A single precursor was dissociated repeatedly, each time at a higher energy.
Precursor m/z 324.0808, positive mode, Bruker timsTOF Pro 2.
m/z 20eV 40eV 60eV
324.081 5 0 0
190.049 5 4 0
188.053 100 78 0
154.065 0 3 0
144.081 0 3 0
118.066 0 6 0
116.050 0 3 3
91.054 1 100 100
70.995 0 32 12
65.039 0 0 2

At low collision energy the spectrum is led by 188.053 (C11H10NS+); at high energy, 91.054 (C7H7+) takes over.
1. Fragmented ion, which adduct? [M+H]+
2. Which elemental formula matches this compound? C17H13N3O2S
3. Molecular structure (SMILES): o1c(=O)n(Cc2csc(Cc3ccccc3)n2)c2ncccc12
